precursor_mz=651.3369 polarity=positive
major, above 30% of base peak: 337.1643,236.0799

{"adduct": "[2M+Na]+", "formula": "C17H22N4O2", "fragments": "337.1643 C17H22N4NaO2+, 236.0799 C12H11N3NaO+", "smiles": "Cc1ccc(-n2nc(NC(=O)N3CCOCC3C)cc2C)cc1", "instrument": "Bruker timsTOF Pro 2", "collision_energy": "60 eV", "ccs": "252.9"}
